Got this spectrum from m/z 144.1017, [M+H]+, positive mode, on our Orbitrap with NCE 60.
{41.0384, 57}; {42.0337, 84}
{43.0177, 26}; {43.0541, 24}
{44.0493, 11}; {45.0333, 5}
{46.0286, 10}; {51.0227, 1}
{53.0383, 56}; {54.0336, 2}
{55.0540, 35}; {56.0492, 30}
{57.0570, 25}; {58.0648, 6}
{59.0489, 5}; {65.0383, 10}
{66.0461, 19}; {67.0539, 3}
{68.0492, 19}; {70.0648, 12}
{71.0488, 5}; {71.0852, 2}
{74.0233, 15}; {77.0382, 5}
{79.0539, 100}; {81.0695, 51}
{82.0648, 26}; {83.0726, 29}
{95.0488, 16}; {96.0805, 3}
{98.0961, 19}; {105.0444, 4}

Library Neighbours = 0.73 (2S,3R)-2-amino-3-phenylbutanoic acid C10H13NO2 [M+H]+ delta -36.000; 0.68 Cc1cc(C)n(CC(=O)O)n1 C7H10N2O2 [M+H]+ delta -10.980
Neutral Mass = 143.0946
Candidate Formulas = C7H13NO2 (-1.4 ppm)
Formula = C7H13NO2
Precursor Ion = C7H14NO2+
Class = Organic acids and derivatives / Carboxylic acids and derivatives
Name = C7H13NO2
Smiles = C(=O)(O)C(N)C(C)C1CC1
Reported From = Amanita castanopsidis
